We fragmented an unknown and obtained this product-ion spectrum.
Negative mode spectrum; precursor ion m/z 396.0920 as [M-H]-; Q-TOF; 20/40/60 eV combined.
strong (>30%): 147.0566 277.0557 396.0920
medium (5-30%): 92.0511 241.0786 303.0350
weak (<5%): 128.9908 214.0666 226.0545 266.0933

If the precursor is [M-H]-, then M = 396.0920 + 1.0073 = 397.0993 Da.
170 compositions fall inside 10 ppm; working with C21H17ClFN3O2 (-0.1 ppm; RDBE 14).
Fragment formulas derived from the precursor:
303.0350 C15H9ClFN2O2-, loss of C6H7N
277.0557 C14H11ClFN2O-, loss of C7H5NO
241.0786 C14H10FN2O-, loss of C7H6ClNO
147.0566 C8H7N2O-, loss of C13H9ClFNO
92.0511 C6H6N-, loss of C15H10ClFN2O2
With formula C21H17ClFN3O2, the structure that explains the spectrum is Cc1ccc(NC(=O)Nc2ccccc2)cc1NC(=O)c1ccc(F)cc1Cl.
